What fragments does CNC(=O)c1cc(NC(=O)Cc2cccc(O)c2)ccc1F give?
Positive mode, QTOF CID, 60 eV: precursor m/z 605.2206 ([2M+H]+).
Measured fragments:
Large: 169.077 [C8H10FN2O+]	272.071 [C15H11FNO3+] | Medium: 107.050
